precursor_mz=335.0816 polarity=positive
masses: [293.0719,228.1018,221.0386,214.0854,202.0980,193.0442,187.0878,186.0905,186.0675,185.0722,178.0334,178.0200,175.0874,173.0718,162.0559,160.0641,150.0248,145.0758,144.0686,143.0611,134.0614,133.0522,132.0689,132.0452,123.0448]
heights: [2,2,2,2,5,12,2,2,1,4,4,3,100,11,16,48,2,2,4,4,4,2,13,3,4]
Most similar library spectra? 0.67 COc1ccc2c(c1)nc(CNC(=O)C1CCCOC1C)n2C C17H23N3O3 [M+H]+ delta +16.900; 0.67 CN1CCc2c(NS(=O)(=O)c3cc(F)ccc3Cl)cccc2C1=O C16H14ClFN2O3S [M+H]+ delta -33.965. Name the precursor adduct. [M+H]+. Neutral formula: C14H14N4O4S. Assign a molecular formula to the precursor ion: C14H15N4O4S+. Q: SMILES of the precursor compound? COc1cccc(-n2ccnc2S(=O)(=O)Cc2noc(C)n2)c1. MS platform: Bruker timsTOF Pro 2. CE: 40 eV. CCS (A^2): 170.6.
